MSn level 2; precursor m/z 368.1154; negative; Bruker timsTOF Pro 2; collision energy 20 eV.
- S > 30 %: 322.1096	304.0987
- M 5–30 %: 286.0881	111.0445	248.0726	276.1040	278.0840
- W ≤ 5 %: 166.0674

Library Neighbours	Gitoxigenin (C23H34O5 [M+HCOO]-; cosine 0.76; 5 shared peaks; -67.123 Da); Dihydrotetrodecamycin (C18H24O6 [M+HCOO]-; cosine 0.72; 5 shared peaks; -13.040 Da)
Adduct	[M+HCOO]-
Neutral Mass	323.1169
Formula	C16H18FNO5
Neutral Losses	CH2O2 (formic acid from the adduct) to 322.1096
Rdbe	8
Groups	amide; alcohol; benzene ring; aryl fluoride
Smiles	c1(F)ccc2c(c1)C(NC(=O)C1=CC(O)C(O)C(O)C1)CCO2
